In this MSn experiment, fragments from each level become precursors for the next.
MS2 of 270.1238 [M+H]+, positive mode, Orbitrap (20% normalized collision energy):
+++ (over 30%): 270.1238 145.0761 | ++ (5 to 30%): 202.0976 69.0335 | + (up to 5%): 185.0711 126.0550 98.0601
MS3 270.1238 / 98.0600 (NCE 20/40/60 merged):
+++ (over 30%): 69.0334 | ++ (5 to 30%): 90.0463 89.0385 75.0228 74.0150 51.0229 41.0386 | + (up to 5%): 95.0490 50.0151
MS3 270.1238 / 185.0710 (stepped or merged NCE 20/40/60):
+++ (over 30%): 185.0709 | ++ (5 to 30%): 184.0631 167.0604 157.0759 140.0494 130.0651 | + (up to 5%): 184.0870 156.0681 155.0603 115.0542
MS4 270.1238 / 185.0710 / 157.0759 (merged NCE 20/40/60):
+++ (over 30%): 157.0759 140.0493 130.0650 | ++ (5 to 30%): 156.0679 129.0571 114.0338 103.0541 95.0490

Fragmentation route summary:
C15H16N3O2+, minus C10H8N2O gives C5H8NO+
C15H16N3O2+, minus C4H7NO gives C11H9N2O+, minus CO gives C10H9N2+
Composition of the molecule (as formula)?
C15H15N3O2
What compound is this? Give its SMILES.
O=C(CNC(=O)C1CC1)Nc1cccc2ncccc12
